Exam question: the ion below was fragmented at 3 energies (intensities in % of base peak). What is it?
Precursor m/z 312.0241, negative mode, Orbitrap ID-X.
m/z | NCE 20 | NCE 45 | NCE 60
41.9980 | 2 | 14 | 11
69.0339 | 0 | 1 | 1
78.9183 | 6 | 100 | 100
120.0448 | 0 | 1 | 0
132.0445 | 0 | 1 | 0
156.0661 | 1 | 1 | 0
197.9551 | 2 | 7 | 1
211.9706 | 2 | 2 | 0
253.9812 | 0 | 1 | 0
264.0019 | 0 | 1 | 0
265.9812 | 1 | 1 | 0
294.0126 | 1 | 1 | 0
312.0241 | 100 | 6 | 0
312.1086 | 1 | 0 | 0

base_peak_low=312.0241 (C13H15BrNO3-); base_peak_high=78.9183 (Br-)
Adduct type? [M-H]-
Give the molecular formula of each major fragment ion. 78.9183 Br-; 41.9980 CNO-
Elemental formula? C13H16BrNO3
In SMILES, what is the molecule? O=C(NCC1(O)CCOCC1)c1cccc(Br)c1
